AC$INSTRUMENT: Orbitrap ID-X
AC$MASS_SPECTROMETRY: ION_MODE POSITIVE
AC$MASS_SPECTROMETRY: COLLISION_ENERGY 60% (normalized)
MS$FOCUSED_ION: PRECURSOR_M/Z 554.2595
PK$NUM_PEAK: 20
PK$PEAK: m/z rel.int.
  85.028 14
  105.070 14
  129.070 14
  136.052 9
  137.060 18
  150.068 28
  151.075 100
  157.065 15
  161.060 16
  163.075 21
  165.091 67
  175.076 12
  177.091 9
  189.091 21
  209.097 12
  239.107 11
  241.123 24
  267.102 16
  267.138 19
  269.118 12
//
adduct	[M+NH4]+
formula	C27H36O11
fragments	165.091 C10H13O2+, 151.075 C9H11O2+, 150.068 C9H10O2+
rdbe	10
smiles	COc1ccc(C2Oc3c(OC)cc(CCCO)cc3C2COC2OC(CO)C(O)C(O)C2O)cc1OC
name	[2-(3,4-Dimethoxyphenyl)-5-(3-hydroxypropyl)-7-methoxy-2,3-dihydro-1-benzofuran-3-yl]methyl hexopyranoside
